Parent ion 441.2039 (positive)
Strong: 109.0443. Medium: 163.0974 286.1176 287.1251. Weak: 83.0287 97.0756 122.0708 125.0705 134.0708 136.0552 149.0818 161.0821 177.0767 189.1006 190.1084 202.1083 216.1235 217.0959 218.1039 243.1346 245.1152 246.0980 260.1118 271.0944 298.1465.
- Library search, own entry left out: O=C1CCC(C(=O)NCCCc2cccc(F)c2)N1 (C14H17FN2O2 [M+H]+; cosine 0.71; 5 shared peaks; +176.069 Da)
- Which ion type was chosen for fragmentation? [M+H]+
- Monoisotopic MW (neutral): 440.1972
- Formula: C22H25FN6O3
- Peak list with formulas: 287.1251 C13H15N6O2+, 109.0443 C7H6F+
- Predicted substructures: benzene ring; imidazole; pyrazole; pyrimidine; aryl fluoride
- Translate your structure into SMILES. CCOCCn1c(=O)c2c(nc(-n3nc(C)cc3C)n2Cc2ccccc2F)n(C)c1=O
- MS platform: Orbitrap ID-X
- Which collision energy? NCE 60
